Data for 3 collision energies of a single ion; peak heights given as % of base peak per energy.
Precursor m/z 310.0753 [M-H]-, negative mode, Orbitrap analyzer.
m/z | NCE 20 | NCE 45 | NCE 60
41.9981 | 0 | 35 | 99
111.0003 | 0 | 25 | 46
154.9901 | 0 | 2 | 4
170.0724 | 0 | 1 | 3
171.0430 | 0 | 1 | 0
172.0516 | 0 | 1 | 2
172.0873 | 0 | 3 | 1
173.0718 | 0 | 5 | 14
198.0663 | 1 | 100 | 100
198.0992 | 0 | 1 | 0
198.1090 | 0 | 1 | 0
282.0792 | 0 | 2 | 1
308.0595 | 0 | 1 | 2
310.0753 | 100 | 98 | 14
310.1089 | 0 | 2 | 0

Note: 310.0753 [C17H13ClN3O-] is the top peak at low CE, replaced by 198.0663 [C11H8N3O-] once the energy is high.
Fragment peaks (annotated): 198.0663 C11H8N3O-; 111.0003 C6H4Cl-; 41.9981 CNO-. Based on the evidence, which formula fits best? C17H14ClN3O. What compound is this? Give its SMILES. c1(C)nc2ccc(NC(=O)c3ccc(Cl)cc3)cc2nc1C. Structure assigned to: 4-chloro-N-(2,3-dimethyl-6-quinoxalinyl)benzamide.
